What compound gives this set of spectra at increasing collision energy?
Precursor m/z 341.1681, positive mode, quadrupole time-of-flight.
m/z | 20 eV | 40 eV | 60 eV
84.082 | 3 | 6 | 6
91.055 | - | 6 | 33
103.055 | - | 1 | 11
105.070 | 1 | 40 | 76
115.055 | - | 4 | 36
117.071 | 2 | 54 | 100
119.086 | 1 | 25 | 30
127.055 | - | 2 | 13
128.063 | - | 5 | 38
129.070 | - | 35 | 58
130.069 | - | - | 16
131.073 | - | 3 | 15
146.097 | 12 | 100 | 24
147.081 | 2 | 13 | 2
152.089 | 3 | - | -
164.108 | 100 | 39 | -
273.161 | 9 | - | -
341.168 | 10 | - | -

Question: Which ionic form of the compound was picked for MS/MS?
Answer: [M+H]+
Question: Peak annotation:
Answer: 147.081 C10H11O+, 146.097 C10H12N+, 131.073 C9H9N+, 128.063 C10H8+, 119.086 C9H11+, 117.071 C6H10FO+, 115.055 C6H8FO+, 105.070 C8H9+
Question: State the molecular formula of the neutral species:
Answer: C17H22F2N2O3
Question: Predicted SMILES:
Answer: O=C(NCC1Cc2ccccc2CO1)NC1CCC(OC(F)F)C1
Question: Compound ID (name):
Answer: 3-[3-(difluoromethoxy)cyclopentyl]-1-{[(3S)-3,4-dihydro-1H-2-benzopyran-3-yl]methyl}urea
